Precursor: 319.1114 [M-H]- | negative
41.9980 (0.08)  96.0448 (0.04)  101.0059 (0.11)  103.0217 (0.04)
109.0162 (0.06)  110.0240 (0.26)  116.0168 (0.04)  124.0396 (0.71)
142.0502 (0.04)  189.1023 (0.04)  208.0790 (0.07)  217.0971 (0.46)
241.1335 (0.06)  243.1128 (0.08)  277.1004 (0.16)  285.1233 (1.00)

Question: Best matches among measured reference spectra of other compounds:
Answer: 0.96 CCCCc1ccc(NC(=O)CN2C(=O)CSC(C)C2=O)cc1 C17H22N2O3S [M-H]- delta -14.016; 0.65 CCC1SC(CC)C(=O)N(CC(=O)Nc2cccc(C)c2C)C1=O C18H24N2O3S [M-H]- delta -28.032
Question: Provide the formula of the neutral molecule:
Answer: C16H20N2O3S
Question: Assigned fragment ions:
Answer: 285.1233 C16H17N2O3-, 217.0971 C12H13N2O2-, 124.0396 C6H6NO2-
Question: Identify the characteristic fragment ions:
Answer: 41.9980 = cyanate
Question: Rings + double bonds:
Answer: 8
Question: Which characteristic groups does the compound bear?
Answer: amide; imide; thioether; benzene ring
Question: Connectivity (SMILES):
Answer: C1(=O)C(C)SCC(=O)N1CC(=O)Nc1c(C)cc(C)cc1C
Question: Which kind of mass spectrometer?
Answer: Orbitrap ID-X
Question: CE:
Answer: NCE 30%
